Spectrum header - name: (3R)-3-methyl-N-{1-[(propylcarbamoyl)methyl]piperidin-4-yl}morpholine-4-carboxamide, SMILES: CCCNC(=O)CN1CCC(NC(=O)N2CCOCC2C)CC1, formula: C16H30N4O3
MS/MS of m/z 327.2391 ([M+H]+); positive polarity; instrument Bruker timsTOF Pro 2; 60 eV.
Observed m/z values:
[
1) 70.029=15 C3H4NO+
2) 70.066=3 C4H8N+
3) 72.045=6 C3H6NO+
4) 72.082=3 C4H10N+
5) 84.082=2 C5H10N+
6) 96.045=10 C5H6NO+
7) 96.081=13 C6H10N+
8) 97.078=5 C5H9N2+
9) 128.071=5 C6H10NO2+
10) 139.087=100 C7H11N2O+
]
CCS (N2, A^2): 187.0
